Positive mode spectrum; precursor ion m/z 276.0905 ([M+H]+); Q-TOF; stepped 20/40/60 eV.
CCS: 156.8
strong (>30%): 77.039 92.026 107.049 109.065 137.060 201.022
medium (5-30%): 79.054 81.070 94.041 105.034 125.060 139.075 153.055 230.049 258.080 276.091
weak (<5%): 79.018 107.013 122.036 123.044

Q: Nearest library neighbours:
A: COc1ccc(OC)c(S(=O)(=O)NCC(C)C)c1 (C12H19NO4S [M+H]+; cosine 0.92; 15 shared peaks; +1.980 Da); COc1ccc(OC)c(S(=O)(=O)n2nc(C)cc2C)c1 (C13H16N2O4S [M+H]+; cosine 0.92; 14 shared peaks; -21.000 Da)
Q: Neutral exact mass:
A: 275.0827
Q: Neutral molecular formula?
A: C11H17NO5S
Q: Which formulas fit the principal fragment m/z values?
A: 201.022 C8H9O4S+; 137.060 C8H9O2+; 109.065 C7H9O+; 92.026 C6H4O+; 77.039 C6H5+
Q: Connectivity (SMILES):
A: COc1ccc(OC)c(S(=O)(=O)NCCCO)c1
Q: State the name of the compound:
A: N-(3-hydroxypropyl)-2,5-dimethoxybenzene-1-sulfonamide
